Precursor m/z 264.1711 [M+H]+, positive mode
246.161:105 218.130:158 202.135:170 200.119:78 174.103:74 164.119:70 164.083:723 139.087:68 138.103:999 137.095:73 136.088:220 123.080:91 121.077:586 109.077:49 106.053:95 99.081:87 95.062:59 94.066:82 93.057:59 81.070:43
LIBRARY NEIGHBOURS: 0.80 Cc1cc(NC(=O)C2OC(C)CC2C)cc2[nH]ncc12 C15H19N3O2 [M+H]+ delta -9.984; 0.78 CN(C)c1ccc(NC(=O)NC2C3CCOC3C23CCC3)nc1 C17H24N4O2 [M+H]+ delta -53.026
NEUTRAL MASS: 263.1634
FORMULA: C14H21N3O2
SMILES: CC1OCCCC1C(=O)Nc1ccc(N(C)C)cn1
INSTRUMENT: Bruker timsTOF Pro 2
COLLISION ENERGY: 40 eV
CCS: 162.8
